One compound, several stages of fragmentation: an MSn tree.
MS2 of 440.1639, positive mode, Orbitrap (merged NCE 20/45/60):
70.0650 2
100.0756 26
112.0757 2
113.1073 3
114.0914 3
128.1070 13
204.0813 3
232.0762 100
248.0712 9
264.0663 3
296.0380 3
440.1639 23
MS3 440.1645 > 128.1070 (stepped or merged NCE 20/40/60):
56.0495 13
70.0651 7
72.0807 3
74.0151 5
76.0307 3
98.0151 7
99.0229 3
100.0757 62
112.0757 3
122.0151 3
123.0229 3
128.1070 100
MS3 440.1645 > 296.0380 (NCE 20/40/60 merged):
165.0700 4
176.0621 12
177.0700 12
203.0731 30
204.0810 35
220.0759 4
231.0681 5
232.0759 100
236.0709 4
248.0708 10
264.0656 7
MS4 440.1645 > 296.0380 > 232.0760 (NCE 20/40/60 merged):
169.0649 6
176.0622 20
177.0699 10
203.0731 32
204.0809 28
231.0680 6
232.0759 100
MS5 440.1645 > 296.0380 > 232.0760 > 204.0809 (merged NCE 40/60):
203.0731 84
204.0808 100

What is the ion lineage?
C23H26N3O4S+ -(C16H12N2O3S)-> C7H14NO+
C23H26N3O4S+ -(C7H16N2O)-> C16H10NO3S+ -(O2S)-> C16H10NO+ -(CO)-> C15H10N+
ADDUCT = [M+H]+
FORMULA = C23H25N3O4S
SMILES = O=c1[nH]c2c(c3ccccc13)Cc1cc(S(=O)(=O)NCCCN3CCOCC3)ccc1-2
